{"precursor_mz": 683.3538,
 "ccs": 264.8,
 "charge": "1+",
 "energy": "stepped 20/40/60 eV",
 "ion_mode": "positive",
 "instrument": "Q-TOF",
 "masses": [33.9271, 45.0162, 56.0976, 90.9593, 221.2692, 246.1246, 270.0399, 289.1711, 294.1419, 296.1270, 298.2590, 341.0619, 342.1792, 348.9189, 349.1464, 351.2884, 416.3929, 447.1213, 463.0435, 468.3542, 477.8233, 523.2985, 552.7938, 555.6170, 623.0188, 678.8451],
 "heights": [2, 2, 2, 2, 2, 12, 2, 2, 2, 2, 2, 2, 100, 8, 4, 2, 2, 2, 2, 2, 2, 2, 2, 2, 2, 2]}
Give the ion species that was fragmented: [2M+H]+. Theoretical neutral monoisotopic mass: 341.1739. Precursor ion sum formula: C38H47N6O6+. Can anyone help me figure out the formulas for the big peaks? 246.1246 C13H16N3O2+. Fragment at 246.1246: C13H16N3O2+. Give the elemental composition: C19H23N3O3. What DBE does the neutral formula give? 10. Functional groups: amide; lactam; pyridine; furan. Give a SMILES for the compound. N1(CC)C(=O)CC(CNC(=O)c2oc(C)cc2C)C1c1cccnc1.
